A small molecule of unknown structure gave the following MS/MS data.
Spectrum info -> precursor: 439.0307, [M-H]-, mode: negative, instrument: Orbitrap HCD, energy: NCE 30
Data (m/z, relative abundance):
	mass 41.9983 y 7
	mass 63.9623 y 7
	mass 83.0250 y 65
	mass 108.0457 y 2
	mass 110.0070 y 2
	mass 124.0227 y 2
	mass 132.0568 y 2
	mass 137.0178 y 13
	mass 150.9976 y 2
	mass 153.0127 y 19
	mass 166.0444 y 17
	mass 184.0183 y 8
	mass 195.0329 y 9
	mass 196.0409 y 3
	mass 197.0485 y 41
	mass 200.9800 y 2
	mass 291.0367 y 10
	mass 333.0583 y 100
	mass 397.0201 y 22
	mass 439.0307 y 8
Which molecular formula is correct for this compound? C17H17ClN4O4S2
Best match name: N-[(2-CHLOROPHENYL)METHYL]-2-[2-METHYL-5-(5-METHYL-1,2,4-OXADIAZOL-3-YL)THIOPHENE-3-SULFONAMIDO]ACETAMIDE
Tentative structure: Cc1nc(-c2cc(S(=O)(=O)NCC(=O)NCc3ccccc3Cl)c(C)s2)no1
